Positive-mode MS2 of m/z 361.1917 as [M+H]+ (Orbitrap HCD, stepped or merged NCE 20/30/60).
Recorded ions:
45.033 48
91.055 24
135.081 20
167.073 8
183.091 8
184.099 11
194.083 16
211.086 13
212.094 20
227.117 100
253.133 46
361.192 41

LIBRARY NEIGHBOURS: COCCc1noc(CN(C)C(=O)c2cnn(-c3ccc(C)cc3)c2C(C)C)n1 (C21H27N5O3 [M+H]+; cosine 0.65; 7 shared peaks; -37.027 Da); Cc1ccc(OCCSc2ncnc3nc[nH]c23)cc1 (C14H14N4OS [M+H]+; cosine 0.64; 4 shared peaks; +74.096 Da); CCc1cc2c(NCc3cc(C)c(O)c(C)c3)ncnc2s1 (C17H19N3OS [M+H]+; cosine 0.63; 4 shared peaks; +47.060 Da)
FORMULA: C20H25FN2O3
FRAGMENTS: 253.133 C16H17N2O+, 227.117 C14H15N2O+, 212.094 C13H12N2O+, 211.086 C13H11N2O+, 194.083 C13H10N2+, 135.081 C6H12FO2+, 91.055 C4H8FO+, 45.033 C2H5O+
SMILES: C(COCCOCCF)Oc1ccc(C=Cc2ccc(NC)cc2)cn1
NAME: Flobetapir
